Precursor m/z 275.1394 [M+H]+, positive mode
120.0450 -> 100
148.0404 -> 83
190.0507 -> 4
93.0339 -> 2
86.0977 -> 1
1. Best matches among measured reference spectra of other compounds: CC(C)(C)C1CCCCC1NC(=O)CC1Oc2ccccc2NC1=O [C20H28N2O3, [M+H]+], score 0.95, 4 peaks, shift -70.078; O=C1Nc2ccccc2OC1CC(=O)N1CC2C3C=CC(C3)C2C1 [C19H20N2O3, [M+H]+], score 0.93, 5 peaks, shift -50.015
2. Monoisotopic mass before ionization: 274.1317
3. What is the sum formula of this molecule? C15H18N2O3
4. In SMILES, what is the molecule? CC1(CNC(=O)CC2Oc3ccccc3NC2=O)CC1
5. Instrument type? Bruker timsTOF Pro 2
6. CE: 40 eV
7. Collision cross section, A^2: 165.8
